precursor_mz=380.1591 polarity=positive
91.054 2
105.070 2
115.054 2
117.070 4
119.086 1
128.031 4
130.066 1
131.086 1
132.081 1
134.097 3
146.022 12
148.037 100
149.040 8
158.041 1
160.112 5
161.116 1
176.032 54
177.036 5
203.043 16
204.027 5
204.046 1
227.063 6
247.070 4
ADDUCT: [M+H]+
CANDIDATE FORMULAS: C14H26N3O7P (+2.6 ppm), C19H20F3N3O2 (+2.8 ppm), C13H23ClFN7O3 (-4.4 ppm), C11H28ClFN5O4P (-8.8 ppm), C12H26N7O3PS (-9.8 ppm); 95 CHNOPSFCl formulas within 10 ppm
FORMULA: C19H20F3N3O2
FRAGMENTS: 203.043 C8H6F3N2O+; 176.032 C7H5F3NO+; 148.037 C6H5F3N+
SMILES: C1c2ccccc2CCN1CCNC(=O)Cn1cc(C(F)(F)F)ccc1=O
INSTRUMENT: Bruker timsTOF Pro 2
COLLISION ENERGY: 60 eV
CCS: 179.1
